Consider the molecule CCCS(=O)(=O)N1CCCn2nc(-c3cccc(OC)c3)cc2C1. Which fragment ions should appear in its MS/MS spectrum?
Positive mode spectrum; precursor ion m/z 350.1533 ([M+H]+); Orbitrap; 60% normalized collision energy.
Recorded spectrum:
[
m/z 187.086 (I 1.00) [C11H11N2O+]
m/z 215.118 (I 0.78) [C13H15N2O+]
m/z 188.094 (I 0.71) [C11H12N2O+]
m/z 228.113 (I 0.25) [C13H14N3O+]
m/z 200.094 (I 0.23) [C12H12N2O+]
m/z 214.097 (I 0.22) [C12H12N3O+]
m/z 242.129 (I 0.21) [C14H16N3O+]
m/z 159.080 (I 0.17)
]
